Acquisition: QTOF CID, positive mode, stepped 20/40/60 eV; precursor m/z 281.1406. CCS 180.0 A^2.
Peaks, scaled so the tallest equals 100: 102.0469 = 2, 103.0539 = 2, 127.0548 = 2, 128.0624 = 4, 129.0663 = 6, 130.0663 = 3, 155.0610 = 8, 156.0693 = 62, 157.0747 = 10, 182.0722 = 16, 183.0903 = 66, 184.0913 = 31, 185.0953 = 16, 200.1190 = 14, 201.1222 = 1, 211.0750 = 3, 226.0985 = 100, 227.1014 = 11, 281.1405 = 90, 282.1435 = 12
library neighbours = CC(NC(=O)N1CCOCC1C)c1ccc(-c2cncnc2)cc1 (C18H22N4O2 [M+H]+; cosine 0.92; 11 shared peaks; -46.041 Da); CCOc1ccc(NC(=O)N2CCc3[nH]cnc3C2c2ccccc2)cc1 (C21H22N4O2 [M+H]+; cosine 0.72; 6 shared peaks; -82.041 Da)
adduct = [M+H]+
candidate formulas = C14H21N2O2P (-2.6 ppm), C16H16N4O (+3.3 ppm), C11H22FN2O3P (-6.7 ppm), C15H20O5 (+8.0 ppm), C13H26ClO2P (-9.2 ppm); 21 CHNOPSFCl formulas within 10 ppm
formula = C16H16N4O
smiles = C#CCNC(=O)NC(C)c1ccc(-c2cncnc2)cc1
